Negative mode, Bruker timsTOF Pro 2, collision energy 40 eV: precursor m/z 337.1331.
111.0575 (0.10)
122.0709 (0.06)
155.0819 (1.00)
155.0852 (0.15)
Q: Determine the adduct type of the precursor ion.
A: [M-H]-
Q: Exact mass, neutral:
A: 338.1413
Q: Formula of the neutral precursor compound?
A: C15H22N4O3S
Q: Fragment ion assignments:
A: 155.0819 C7H11N2O2-; 111.0575 C5H7N2O-
Q: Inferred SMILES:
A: CCCC1(C)NC(=O)N(Cc2csc(N(CC)C(C)=O)n2)C1=O
